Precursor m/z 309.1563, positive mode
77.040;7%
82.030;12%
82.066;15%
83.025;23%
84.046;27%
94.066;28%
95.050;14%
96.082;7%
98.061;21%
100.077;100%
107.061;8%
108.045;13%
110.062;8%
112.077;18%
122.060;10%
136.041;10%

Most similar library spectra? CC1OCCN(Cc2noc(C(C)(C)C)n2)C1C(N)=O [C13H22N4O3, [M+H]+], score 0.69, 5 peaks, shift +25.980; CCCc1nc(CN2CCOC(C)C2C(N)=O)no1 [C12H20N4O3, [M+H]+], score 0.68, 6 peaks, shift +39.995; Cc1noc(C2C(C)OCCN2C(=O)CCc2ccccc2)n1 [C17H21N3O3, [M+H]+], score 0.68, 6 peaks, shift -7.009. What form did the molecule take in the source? [M+H]+. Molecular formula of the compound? C14H20N4O4. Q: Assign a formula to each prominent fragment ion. 100.077 C5H10NO+, 94.066 C6H8N+, 84.046 C4H6NO+. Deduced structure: CC(=O)N1CC(C(=O)N2CCOC(C)C2c2nc(C)no2)C1. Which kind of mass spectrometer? Bruker timsTOF Pro 2. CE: 60 eV. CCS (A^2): 169.9.
